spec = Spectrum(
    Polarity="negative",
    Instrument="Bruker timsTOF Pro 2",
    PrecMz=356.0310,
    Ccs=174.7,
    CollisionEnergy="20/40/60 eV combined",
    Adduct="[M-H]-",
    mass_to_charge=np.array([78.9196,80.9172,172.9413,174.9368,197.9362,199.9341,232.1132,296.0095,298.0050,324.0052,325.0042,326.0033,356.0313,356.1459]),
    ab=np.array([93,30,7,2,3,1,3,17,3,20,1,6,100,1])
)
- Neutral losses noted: CH4O (methanol) to 324.0052
- Write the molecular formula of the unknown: C15H17BrFNO3
- What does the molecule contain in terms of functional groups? ester, amide, methoxy, benzene ring, aryl fluoride, aryl bromide
- Resolved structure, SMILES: COC(=O)C1(NC(=O)c2cc(F)cc(Br)c2)CCCCC1
